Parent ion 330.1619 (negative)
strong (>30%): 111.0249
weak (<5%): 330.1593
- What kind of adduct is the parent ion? [M-H]-
- Possible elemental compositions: C18H22FN3O2 (-1.3 ppm), C13H25N5O3S (+4.1 ppm), C13H28F2NO4P (-9.7 ppm); 35 CHNOPSFCl formulas within 10 ppm
- Neutral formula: C18H22FN3O2
- SMILES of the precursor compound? CC(C)n1ccc(C(=O)N2CC(c3ccccc3)C(F)(CO)C2)n1
- MS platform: Bruker timsTOF Pro 2
- CE: 20 eV
- Collision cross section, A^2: 183.6
